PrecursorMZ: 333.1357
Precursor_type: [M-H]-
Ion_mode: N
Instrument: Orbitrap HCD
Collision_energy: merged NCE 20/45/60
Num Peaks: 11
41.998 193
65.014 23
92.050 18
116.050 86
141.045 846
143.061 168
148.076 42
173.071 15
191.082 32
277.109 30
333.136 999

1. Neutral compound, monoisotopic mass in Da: 334.1430
2. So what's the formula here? C19H18N4O2
3. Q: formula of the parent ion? C19H17N4O2-
4. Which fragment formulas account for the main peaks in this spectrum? 143.061 C9H7N2-; 141.045 C9H5N2-; 41.998 CNO-
5. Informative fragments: 41.998 = cyanate
6. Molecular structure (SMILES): CCC(=O)Nc1ccc(C(=O)NN=Cc2c[nH]c3ccccc23)cc1
7. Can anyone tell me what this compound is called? N-(4-{[2-(1H-indol-3-ylmethylene)hydrazino]carbonyl}phenyl)propanamide
